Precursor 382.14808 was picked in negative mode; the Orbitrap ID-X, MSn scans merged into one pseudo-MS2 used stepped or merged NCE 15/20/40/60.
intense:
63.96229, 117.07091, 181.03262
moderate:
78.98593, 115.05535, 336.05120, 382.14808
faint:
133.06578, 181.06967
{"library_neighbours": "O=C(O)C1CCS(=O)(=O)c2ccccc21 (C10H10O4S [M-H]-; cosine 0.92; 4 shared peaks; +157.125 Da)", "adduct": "[M-H]-", "formula": "C22H25NO3S", "fragments": "181.03262 C9H9O2S-; 117.07091 C9H9-; 115.05535 C9H7-; 78.98593 CH3O2S-; 63.96229 O2S-", "smiles": "Cc1cccc(C2(NC(=O)C3CCS(=O)(=O)c4ccccc43)CCCC2)c1"}
